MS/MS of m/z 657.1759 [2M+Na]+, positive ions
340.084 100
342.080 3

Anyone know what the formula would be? C16H16ClN3O2. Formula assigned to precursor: C32H32Cl2N6NaO4+. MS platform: Bruker timsTOF Pro 2. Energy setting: 40 eV. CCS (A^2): 225.7.
